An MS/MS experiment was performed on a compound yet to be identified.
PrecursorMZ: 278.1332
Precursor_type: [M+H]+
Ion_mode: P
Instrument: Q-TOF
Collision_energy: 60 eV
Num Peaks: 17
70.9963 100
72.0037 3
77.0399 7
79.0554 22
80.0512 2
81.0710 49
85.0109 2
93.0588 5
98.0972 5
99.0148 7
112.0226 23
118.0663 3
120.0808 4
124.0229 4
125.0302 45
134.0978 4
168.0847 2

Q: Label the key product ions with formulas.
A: 125.0302 C6H7NS+, 124.0229 C6H6NS+, 112.0226 C5H6NS+, 99.0148 C4H5NS+
Q: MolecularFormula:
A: C14H19N3OS
Q: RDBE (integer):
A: 7
Q: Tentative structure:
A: Cc1ccc(=O)n(Cc2csc(CCC(C)C)n2)n1
